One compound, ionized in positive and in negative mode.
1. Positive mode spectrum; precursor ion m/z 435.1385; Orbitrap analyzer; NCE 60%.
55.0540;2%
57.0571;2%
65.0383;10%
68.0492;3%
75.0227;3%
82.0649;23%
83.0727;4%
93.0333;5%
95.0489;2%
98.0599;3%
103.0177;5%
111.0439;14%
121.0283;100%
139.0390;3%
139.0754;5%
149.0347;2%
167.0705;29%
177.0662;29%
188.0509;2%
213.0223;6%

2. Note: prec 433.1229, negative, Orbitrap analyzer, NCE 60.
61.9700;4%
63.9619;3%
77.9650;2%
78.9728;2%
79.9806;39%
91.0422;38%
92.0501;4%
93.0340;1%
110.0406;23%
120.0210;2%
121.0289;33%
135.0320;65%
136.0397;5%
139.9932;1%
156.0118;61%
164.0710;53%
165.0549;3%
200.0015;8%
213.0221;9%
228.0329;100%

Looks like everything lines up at 434.1312 from 435.1385 as [M+H]+; 434.1302 from 433.1229 as [M-H]- neutral.
formula: C21H23FN2O5S
fragments: from the [M+H]+ precursor, 121.0283 C7H5O2+; 103.0177 C7H3O+; 93.0333 C6H5O+; 82.0649 C5H8N+; 65.0383 C5H5+
smiles: CCOC(=O)c1cccc(S(=O)(=O)N2CCC(C(=O)Nc3ccc(F)cc3)CC2)c1
